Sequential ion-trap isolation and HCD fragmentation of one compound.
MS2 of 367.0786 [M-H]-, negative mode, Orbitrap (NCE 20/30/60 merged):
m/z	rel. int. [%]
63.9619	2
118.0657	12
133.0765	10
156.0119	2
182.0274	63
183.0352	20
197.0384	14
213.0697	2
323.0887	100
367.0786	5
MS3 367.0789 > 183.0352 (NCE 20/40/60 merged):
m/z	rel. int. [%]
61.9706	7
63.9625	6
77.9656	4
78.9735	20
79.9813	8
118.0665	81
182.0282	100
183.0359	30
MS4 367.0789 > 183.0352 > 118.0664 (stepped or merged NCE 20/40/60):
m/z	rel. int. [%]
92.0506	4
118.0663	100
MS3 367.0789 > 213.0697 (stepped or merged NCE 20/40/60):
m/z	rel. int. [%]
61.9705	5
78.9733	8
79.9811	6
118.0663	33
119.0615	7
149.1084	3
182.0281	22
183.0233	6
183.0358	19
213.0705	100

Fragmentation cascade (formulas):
C16H19N2O4S2- -(C8H10NO2S)-> C8H9NO2S-
C16H19N2O4S2- -(C7H6O2S)-> C9H13N2O2S-
1. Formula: C16H20N2O4S2
2. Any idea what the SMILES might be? N(C)(Cc1cc(C(=O)O)sc1C)C(C)c1ccc(S(N)(=O)=O)cc1
